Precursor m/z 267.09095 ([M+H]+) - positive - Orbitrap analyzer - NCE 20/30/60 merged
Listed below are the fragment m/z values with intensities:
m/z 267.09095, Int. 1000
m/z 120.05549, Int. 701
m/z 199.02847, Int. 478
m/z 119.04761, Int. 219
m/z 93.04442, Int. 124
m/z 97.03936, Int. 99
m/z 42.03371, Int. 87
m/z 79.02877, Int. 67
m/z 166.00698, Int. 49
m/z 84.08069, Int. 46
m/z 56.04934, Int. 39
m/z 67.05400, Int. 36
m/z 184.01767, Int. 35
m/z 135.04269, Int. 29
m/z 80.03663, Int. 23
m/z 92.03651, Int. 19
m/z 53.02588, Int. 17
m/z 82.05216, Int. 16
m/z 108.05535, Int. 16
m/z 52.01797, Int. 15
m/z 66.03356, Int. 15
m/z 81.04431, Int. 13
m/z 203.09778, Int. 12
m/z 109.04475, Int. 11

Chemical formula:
C11H14N4O2S
Formula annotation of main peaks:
199.02847 C6H7N4O2S+; 166.00698 C6H4N3OS+; 120.05549 C6H6N3+; 119.04761 C6H5N3+; 42.03371 C2H4N+
Give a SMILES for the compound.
CCC1CC1NS(=O)(=O)c1cnc2cccnn12
